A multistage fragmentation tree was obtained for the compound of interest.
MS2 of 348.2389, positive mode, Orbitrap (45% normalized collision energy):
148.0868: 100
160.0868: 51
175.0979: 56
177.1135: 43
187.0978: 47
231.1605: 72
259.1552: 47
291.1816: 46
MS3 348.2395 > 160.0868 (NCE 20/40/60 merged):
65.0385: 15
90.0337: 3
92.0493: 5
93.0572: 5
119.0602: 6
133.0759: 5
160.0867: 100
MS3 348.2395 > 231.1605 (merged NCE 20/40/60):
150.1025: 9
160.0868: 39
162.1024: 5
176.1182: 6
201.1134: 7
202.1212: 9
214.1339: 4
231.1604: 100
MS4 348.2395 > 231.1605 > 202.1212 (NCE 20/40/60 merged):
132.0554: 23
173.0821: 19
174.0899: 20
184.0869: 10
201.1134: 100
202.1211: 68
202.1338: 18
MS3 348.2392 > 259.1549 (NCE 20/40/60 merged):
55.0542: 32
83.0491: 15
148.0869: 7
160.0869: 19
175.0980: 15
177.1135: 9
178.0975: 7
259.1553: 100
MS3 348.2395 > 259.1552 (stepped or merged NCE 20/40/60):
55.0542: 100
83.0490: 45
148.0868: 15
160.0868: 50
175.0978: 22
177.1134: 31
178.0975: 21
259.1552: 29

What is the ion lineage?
C18H30N5O2+ -(C9H20N2O2)-> C9H10N3+
C18H30N5O2+ -(C5H11NO2)-> C13H19N4+ -(C2H5)-> C11H14N4+
C18H30N5O2+ -(C4H11NO)-> C14H19N4O+
C18H30N5O2+ -(C4H11NO)-> C14H19N4O+
Q: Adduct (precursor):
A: [M+H]+
Q: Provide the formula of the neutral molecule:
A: C18H29N5O2
Q: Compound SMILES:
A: CN1CCN(c2ncc3c(n2)CCN(C(=O)C(C)(CC)OC)C3)CC1
